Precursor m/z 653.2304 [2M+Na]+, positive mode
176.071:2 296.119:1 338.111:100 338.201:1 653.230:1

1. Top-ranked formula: C16H17N3O4
2. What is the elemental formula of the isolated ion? C32H34N6NaO8+
3. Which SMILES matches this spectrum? o1cccc1CNC(=O)NC(C)c1ccc2c(c1)NC(=O)CO2
4. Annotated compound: 3-[(furan-2-yl)methyl]-1-[1-(3-oxo-3,4-dihydro-2H-1,4-benzoxazin-6-yl)ethyl]urea
5. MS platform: Bruker timsTOF Pro 2
6. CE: 20/40/60 eV combined
7. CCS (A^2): 228.5
